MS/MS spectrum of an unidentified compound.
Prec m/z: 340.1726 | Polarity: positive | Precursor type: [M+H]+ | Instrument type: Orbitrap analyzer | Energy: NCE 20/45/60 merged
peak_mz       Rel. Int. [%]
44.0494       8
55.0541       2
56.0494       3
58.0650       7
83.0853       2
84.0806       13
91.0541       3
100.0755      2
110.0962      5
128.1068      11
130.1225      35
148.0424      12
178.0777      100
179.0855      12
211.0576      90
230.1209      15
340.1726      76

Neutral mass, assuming [M+H]+: 340.1726 - 1.0073 = 339.1653 Da.
15 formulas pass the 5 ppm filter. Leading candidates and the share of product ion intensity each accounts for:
C11H23F2N7OS +0.1 ppm, 69%
C13H21N7O4 -0.5 ppm, 57%
C21H25NOS -1.1 ppm, 92%
C15H24F3NO4 -1.2 ppm, 56%
C14H22FN7S +3.5 ppm, 53%
In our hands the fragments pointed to C21H25NOS: -1.1 ppm, RDBE 10.
Here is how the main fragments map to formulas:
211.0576 C14H11S+, loss of C7H15NO
179.0855 C14H11+, loss of C7H15NOS
178.0777 C14H10+, loss of C7H16NOS
130.1225 C7H16NO+, loss of C14H10S
84.0806 C5H10N+, loss of C16H16OS
Which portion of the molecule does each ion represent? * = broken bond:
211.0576 *C1c2ccccc2CSc2ccccc21
130.1225 *OC1CCCN(C)CC1
Identified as 4-(6,11-dihydrodibenzo[b,e]thiepin-11-yloxy)-1-methylazepane (C21H25NOS); SMILES: CN1CCCC(OC2c3ccccc3CSc3ccccc32)CC1
